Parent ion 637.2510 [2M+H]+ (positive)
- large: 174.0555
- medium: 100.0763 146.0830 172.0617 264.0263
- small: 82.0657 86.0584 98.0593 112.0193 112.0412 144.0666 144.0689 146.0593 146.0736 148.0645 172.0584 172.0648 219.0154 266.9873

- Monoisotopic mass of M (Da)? 318.1216
- Molecular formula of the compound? C16H18N2O5
- Sum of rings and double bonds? 9
- Structural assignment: COc1ccc2[nH]c(C(=O)N3CCC(OC)(C(=O)O)C3)cc2c1
- MS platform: Bruker timsTOF Pro 2
- CE: 60 eV
- Collision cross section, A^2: 238.0
